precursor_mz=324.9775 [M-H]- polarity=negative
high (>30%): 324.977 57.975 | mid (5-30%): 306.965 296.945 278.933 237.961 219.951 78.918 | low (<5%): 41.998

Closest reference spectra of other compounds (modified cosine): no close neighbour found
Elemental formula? C11H11BrN4OS
What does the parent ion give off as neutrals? H2O (water) to 306.965; C2H4 (ethylene) to 296.945
Compound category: Aryl thioethers
Which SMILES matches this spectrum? CCSc1nc(=O)c(-c2cc(Br)ccc2N)n[nH]1
Instrument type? Orbitrap ID-X
Collision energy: merged NCE 20/45/60
